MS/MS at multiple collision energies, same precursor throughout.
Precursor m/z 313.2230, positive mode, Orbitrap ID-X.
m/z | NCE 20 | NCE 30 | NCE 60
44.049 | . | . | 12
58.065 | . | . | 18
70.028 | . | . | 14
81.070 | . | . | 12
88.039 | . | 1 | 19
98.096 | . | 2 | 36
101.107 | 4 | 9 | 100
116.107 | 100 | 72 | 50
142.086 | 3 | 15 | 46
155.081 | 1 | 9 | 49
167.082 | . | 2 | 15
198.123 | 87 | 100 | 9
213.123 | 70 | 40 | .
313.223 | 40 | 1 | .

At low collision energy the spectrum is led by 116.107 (C6H14NO+); at high energy, 101.107 (C5H13N2+) takes over.
1. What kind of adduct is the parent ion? [M+H]+
2. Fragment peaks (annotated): 213.123 C10H17N2O3+, 198.123 C9H16N3O2+, 167.082 C8H11N2O2+, 155.081 C7H11N2O2+, 142.086 C7H12NO2+, 116.107 C6H14NO+, 101.107 C5H13N2+, 98.096 C6H12N+
3. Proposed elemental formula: C15H28N4O3
4. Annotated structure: CN1CCN(C(=O)CCNC(=O)N2CCCC(CO)C2)CC1
